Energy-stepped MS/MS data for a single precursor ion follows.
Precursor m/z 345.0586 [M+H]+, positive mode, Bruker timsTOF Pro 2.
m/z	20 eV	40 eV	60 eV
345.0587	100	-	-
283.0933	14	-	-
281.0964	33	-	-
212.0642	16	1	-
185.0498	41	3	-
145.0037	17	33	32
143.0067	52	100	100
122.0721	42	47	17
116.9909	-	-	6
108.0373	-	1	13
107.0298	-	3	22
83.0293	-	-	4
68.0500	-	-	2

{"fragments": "108.0373 C7H5F+; 107.0298 C7H4F+", "formula": "C13H14ClFN4O2S", "smiles": "O=S(=O)(Cc1ccc(F)c(Cl)c1)NC1CCCn2ncnc21"}
